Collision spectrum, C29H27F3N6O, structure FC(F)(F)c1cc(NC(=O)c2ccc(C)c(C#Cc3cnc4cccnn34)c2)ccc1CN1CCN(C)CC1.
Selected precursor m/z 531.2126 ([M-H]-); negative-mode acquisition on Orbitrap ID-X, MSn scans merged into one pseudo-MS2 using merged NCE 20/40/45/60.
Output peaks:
Product m/z  Height
531.211  71
432.119  67
431.112  13
298.117  2
263.069  5
234.067  6
233.059  2
232.087  12
231.079  100
230.072  8
229.064  3
216.056  4
204.069  7
200.032  21
199.024  2
180.026  13
160.020  24
153.058  3
140.050  6
41.998  2
